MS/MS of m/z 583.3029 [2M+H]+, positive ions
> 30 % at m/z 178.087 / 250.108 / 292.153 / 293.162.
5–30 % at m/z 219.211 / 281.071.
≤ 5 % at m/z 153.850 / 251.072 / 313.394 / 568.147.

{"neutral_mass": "291.1471", "formula": "C16H21NO4", "fragments": "292.153 C16H22NO4+; 250.108 C13H16NO4+; 178.087 C10H12NO2+", "groups": "carboxylic acid; amide; benzene ring", "smiles": "CC(C)Oc1ccc(C(=O)O)cc1NC(=O)C(C)C1CC1", "name": "3-(2-cyclopropylpropanamido)-4-(propan-2-yloxy)benzoic acid", "instrument": "Bruker timsTOF Pro 2", "collision_energy": "20 eV", "ccs": "231.7"}
